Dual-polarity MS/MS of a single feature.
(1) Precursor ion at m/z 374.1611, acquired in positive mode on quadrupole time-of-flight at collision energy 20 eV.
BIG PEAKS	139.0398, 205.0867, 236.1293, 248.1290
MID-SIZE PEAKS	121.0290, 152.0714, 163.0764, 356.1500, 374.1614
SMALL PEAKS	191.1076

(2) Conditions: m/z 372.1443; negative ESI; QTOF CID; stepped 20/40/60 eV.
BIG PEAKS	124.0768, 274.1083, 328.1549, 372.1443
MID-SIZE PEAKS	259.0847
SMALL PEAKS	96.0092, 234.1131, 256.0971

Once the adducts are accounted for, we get 373.1538 from 374.1611 as [M+H]+, 373.1516 from 372.1443 as [M-H]-.
Q: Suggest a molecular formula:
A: C20H23NO6
Q: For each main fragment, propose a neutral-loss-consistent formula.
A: from the [M+H]+ precursor, 248.1290 C14H18NO3+; 236.1293 C13H18NO3+; 205.0867 C12H13O3+; 163.0764 C10H11O2+; 139.0398 C7H7O3+
Q: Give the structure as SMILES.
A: Cc1oc(CN(C)C(=O)CCc2ccc3c(c2)OCCCO3)cc1C(=O)O
